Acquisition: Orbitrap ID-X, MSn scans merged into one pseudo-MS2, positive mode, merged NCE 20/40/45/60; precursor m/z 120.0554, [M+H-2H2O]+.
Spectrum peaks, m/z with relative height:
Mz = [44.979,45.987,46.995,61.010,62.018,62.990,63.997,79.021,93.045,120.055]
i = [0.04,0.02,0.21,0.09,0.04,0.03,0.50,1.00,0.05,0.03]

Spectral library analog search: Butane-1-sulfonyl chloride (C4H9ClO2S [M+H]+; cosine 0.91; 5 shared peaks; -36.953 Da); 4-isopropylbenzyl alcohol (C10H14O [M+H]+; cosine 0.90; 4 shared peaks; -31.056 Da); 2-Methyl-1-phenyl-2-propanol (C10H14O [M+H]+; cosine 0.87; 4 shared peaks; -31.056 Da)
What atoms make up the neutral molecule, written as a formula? C6H9N3O2
Candidate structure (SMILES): CCn1nc(C)c(C(=O)O)n1
